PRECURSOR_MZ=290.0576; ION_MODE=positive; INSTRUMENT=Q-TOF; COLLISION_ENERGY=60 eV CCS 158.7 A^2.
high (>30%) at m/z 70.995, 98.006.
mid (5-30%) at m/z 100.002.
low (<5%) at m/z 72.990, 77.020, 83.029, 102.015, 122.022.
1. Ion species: [M+H]+
2. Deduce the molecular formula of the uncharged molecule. C11H10F3N3OS
3. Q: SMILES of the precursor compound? FC(F)(F)C1(c2noc(Cc3cscn3)n2)CCC1
